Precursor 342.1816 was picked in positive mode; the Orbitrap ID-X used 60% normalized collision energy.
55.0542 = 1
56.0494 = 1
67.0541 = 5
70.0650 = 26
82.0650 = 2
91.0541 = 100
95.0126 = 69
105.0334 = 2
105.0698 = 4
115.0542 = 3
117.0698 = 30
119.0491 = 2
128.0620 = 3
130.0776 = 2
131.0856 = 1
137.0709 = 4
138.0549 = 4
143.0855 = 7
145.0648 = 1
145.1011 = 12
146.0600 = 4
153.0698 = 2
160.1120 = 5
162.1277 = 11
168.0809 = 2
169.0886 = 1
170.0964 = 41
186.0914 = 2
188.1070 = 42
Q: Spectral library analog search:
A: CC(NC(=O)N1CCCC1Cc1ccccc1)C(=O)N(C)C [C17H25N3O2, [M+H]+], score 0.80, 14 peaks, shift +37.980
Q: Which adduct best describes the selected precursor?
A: [M+H]+
Q: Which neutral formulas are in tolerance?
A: C19H23N3O3 (+1.1 ppm), C16H24FN3O4 (-2.2 ppm), C17H28NO4P (-3.7 ppm), C14H32ClN3S2 (+5.0 ppm); 21 CHNOPSFCl formulas within 5 ppm
Q: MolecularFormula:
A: C19H23N3O3
Q: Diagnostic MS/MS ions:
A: 91.0541 = benzyl/tropylium; 70.0650 = pyrrolinium (proline/pyrrolidine immonium)
Q: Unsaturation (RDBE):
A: 10
Q: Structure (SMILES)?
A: O=C(NCCNC(=O)N1CCCC1Cc1ccccc1)c1ccco1
Q: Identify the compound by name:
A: 2-benzyl-N-{2-[(furan-2-yl)formamido]ethyl}pyrrolidine-1-carboxamide
